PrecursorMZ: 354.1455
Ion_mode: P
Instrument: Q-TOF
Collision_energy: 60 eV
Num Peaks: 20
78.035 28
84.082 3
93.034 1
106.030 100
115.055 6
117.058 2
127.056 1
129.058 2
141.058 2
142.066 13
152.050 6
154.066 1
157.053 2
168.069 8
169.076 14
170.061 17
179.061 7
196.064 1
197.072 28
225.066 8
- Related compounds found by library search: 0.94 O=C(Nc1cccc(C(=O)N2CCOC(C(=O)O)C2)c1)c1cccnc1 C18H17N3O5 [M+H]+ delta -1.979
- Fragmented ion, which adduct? [M+H]+
- Which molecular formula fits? C19H19N3O4
- Top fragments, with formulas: 197.072 C12H9N2O+, 170.061 C11H8NO+, 169.076 C11H9N2+, 106.030 C6H4NO+, 78.035 C5H4N+
- What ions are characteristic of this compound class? 84.082 = tetrahydropyridinium (piperidine type)
- Structure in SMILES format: O=C(Nc1cccc(C(=O)N2CCCCC2C(=O)O)c1)c1cccnc1
